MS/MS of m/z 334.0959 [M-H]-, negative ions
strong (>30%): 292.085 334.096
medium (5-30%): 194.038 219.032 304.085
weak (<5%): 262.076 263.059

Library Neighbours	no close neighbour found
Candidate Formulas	C16H18ClN3O3 (-1.5 ppm), C13H19ClFN3O4 (-4.9 ppm), C8H23Cl2N7OS (-9.0 ppm); 71 CHNOPSFCl formulas within 10 ppm
Formula	C16H18ClN3O3
Smiles	CC(=O)N1CC(NC(=O)C2CCN(c3cccc(Cl)c3)C2=O)C1
Instrument	Bruker timsTOF Pro 2
Collision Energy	20 eV
Ccs	186.3
